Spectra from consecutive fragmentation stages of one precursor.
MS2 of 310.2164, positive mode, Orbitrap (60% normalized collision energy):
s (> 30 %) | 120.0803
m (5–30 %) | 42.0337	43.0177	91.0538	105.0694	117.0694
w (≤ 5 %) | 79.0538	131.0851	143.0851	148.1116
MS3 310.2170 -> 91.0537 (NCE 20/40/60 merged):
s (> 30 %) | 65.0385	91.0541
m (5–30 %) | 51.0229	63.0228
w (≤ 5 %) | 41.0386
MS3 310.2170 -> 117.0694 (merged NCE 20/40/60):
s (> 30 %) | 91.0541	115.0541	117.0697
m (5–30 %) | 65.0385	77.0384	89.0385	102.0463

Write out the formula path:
C21H28NO+ -(C14H21NO)-> C7H7+
C21H28NO+ -(C12H19NO)-> C9H9+
Precursor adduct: [M+H]+. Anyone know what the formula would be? C21H27NO. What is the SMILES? CC1C(c2ccccc2)N(C)C(c2ccccc2)C(C)C1(C)O. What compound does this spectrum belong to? 1,3,4,5-tetramethyl-2,6-diphenylpiperidin-4-ol.
